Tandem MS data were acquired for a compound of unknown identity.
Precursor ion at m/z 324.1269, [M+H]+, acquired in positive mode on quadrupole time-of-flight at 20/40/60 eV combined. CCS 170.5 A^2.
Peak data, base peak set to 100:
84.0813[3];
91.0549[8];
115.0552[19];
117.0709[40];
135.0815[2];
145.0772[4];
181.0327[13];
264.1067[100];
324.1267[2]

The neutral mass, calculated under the [M+H]+ assumption, is 324.1269 - 1.0073 = 323.1196 Da.
10 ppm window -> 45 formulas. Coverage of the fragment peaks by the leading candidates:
C14H15F2N5O2 +0.8 ppm, 100%
C16H21NO4S +1.5 ppm, 98%
C17H14FN5O +4.3 ppm, 100%
Equal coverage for C16H21NO4S and C14H15F2N5O2 in the MS/MS; the formula we report is C16H21NO4S (+1.5 ppm, RDBE 7).
Interpretation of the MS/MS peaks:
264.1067 C14H18NO2S+, loss of acetic acid (C2H4O2)
181.0327 C9H9O2S+, loss of C7H13NO2
117.0709 C9H9+, loss of C7H13NO4S
115.0552 C9H7+, loss of C7H15NO4S
91.0549 C7H7+, loss of C9H15NO4S; benzyl/tropylium
Result: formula C16H21NO4S, SMILES O=S(=O)(c1ccc2c(c1)CCC2)N1CCCCC1CC(=O)O
